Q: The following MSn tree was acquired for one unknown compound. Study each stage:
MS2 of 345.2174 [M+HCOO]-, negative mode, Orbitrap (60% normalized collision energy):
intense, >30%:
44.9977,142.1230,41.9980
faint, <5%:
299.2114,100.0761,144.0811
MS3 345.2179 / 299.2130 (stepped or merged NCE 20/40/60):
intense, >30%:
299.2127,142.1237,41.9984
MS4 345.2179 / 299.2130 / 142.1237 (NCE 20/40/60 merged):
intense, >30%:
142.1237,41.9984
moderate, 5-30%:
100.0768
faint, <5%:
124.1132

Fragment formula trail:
C20H29N2O3-, minus CH2O2 gives C19H27N2O-, minus C11H11N gives C8H16NO-
Candidate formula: C19H28N2O. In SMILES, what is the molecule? C(CC)C(CCC)C(=O)NCCc1c[nH]c2ccc(C)cc12.
